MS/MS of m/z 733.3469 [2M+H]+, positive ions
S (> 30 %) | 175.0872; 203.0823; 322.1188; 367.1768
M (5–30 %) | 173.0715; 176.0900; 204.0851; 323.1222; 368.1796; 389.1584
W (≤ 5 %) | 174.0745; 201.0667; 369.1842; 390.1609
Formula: C20H22N4O3
Fragments: 367.1768 C20H23N4O3+, 322.1188 C18H16N3O3+, 203.0823 C11H11N2O2+, 175.0872 C10H11N2O+, 173.0715 C10H9N2O+
Smiles: CCNC(=O)c1cccc(NC(=O)Cn2c(=O)n(CC)c3ccccc32)c1
Instrument: Bruker timsTOF Pro 2
Collision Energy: 20/40/60 eV combined
Ccs: 266.9
